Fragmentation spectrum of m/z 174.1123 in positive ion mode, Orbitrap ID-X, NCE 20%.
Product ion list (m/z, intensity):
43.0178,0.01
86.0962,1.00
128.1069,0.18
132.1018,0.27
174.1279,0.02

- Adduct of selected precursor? [M+H]+
- Assigned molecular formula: C8H15NO3
- Annotated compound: N-Acetyl-L-leucine
- SMILES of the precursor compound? CC(=O)NC(CC(C)C)C(=O)O
- Occurrence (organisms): Phaseolus vulgaris, Mus musculus
